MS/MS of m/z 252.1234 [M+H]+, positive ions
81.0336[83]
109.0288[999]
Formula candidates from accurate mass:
C13H17NO4 (+1.5 ppm), C11H19F2NOS (+2.3 ppm), C10H18FNO5 (-3.1 ppm), C8H18ClN5O2 (+4.9 ppm), C11H22FNS2 (-6.6 ppm); 9 CHNOPSFCl formulas within 10 ppm
Candidate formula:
C13H17NO4
Fragmentation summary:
109.0288 C6H5O2+; 81.0336 C5H5O+
What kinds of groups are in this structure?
amide, morpholine, furan
Resolved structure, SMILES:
Cc1ccoc1C(=O)N1CCOCC12CCOC2
Instrument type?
Bruker timsTOF Pro 2
Which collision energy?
60 eV
Collision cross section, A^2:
151.5
